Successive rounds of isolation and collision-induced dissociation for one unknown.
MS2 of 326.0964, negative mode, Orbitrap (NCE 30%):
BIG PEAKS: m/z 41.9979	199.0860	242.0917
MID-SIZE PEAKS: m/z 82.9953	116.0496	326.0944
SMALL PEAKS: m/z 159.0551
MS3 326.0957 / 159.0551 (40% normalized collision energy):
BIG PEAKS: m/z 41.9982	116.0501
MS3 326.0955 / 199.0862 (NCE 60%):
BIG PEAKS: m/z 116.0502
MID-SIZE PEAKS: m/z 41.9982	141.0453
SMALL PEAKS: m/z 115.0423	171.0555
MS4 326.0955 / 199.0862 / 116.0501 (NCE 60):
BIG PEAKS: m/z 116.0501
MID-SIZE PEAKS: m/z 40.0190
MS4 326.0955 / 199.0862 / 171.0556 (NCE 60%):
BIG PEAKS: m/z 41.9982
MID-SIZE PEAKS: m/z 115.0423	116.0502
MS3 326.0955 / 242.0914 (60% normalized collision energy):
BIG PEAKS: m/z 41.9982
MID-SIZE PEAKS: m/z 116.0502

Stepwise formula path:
C17H16N3O2S-, minus C5H5NOS gives C12H11N2O-, minus C4H5NO gives C8H6N-
C17H16N3O2S-, minus C5H5NOS gives C12H11N2O-, minus C2H4 gives C10H7N2O-
adduct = [M-H]-
formula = C17H17N3O2S
smiles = O=C(NCCCNC(=O)c1cccs1)c1cc2ccccc2[nH]1
